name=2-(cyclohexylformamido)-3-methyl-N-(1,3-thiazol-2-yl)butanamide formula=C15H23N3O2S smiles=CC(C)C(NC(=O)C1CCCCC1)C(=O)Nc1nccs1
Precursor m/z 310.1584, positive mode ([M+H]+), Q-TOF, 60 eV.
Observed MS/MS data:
FAINT, below 5%:
74.0065	126.9969 [C4H3N2OS+]
MODERATE, 5-30%:
72.0816 [C4H10N+]
INTENSE, above 30% of base peak:
83.0860 [C6H11+]	101.0173 [C3H5N2S+]
CCS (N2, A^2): 249.3
